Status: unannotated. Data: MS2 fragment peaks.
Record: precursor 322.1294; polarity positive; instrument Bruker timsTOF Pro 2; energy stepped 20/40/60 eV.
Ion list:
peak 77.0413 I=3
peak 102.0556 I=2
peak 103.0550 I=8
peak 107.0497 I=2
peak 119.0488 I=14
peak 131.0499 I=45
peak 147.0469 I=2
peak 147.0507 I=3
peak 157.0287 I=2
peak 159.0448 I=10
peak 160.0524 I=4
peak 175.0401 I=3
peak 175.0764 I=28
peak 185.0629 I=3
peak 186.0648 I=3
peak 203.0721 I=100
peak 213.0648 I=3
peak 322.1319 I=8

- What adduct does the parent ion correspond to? [M+H]+
- Which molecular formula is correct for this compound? C16H19NO6
- Present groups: carboxylic acid, amide, alcohol, benzene ring
- Proposed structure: C(=O)(O)C(C)(O)CNC(=O)C1CC1c1ccc2c(c1)OCCO2
